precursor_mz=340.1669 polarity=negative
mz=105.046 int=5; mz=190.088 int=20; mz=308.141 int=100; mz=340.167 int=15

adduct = [M-H]-
candidate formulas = C19H23N3O3 (+0.7 ppm), C15H27F3NO2P (+3.0 ppm), C18H28ClNO3 (-4.7 ppm), C14H29FNO5P (-7.5 ppm), C16H27N3O3S (-9.2 ppm); 43 CHNOPSFCl formulas within 10 ppm
formula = C19H23N3O3
smiles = COC1CC(c2ncc[nH]2)N(C(=O)c2ccc(OC3CCC3)cc2)C1
instrument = Bruker timsTOF Pro 2
collision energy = 20 eV
ccs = 191.1
